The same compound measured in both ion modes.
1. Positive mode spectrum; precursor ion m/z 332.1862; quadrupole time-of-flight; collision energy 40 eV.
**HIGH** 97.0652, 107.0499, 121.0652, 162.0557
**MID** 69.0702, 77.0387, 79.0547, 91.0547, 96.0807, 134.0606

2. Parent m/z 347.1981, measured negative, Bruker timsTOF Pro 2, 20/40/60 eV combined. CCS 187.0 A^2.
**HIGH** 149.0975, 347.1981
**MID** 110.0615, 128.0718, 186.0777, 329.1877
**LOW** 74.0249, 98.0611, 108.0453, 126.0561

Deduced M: 348.2055 from 332.1862 as [M+H-NH3]+, 348.2054 from 347.1981 as [M-H]-.
FORMULA	C19H28N2O4
FRAGMENTS	from the [M+H-NH3]+ precursor, 162.0557 C9H8NO2+, 121.0652 C8H9O+, 107.0499 C7H7O+, 97.0652 C6H9O+, 91.0547 C7H7+
SMILES	C1(CNC(=O)COc2ccccc2C(C)CC)(C(N)=O)CCOCC1
